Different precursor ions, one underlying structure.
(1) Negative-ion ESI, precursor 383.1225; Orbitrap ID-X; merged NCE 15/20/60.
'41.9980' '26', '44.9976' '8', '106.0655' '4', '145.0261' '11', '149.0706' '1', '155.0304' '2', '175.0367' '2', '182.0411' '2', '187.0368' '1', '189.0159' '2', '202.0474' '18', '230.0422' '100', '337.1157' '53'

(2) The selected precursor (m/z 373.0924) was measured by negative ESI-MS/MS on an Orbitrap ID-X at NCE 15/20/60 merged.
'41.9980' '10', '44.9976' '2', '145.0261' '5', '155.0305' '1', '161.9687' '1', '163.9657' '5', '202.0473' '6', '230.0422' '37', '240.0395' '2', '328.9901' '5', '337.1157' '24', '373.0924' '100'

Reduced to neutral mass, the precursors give 338.1243 from 383.1225 as [M+HCOO]-, 338.1230 from 373.0924 as [M+Cl]-.
- Based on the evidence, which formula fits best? C17H17F3N2O2
- Label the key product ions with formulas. from the [M+Cl]- precursor, 337.1157 C17H16F3N2O2-; 145.0261 C7H4F3-; 41.9980 CNO-
- Putative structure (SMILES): Cc1ccc(NC(=O)NCC(O)c2ccc(C(F)(F)F)cc2)cc1
